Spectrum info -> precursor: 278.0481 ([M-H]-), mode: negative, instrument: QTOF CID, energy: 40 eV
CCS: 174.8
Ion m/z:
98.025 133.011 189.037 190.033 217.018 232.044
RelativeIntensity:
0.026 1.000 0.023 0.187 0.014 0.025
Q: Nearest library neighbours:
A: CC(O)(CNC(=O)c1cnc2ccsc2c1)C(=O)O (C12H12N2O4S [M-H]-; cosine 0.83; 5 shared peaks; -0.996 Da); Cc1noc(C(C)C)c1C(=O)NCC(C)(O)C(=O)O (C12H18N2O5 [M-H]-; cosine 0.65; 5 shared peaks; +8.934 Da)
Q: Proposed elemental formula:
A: C13H13NO4S
Q: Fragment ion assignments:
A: 190.033 C10H8NOS-; 133.011 C8H5S-
Q: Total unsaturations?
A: 8
Q: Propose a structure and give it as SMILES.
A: CC(O)(CNC(=O)c1csc2ccccc12)C(=O)O
